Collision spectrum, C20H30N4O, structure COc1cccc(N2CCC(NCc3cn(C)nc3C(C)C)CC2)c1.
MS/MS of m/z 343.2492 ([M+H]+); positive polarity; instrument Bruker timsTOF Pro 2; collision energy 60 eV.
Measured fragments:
++ (5–30 %)	122.0842 [C7H10N2+], 81.0576 [C5H7N+], 80.0494 [C5H6N+], 68.0491 [C4H6N+]
+++ (> 30 %)	137.1077 [C8H13N2+], 109.0766 [C6H9N2+], 97.0763 [C5H9N2+], 95.0603 [C5H7N2+]
CCS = 186.0
